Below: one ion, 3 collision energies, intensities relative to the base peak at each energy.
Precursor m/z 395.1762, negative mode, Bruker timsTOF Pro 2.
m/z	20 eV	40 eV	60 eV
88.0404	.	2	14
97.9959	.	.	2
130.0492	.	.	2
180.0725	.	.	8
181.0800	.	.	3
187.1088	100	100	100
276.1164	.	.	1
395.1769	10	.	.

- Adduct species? [M-H]-
- Suggest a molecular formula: C18H28N4O4S
- Assigned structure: CN(CC(=O)O)CC1CN(C(=O)Nc2ncc(C3CCCCC3)s2)CCO1
